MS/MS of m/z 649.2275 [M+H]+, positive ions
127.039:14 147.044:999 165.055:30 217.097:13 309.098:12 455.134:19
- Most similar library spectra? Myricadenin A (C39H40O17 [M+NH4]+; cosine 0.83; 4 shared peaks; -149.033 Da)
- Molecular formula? C35H36O12
- Parent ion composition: C35H37O12+
- Main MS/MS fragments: 165.055 C9H9O3+; 147.044 C9H7O2+
- Peaks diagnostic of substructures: 147.044 = coumaroyl acylium
- Into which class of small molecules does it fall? Phenylpropanoids and polyketides > Cinnamic acids and derivatives > Hydroxycinnamic acids and derivatives
- functional_groups: ester; phenol; alcohol; benzene ring
- Enter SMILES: CC1CC(OC2OC(COC(=O)C=Cc3ccc(O)cc3)C(OC(=O)C=Cc3ccc(O)cc3)C(O)C2O)Cc2cc(O)cc(O)c21
- What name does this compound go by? feroxin B
- MS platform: Orbitrap ID-X
- Which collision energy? NCE 20%
